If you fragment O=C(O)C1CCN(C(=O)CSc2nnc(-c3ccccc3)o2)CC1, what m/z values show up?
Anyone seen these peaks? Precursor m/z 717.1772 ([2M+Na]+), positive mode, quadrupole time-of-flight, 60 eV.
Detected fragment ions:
126.033	33
370.083	999	C16H17N3NaO4S+
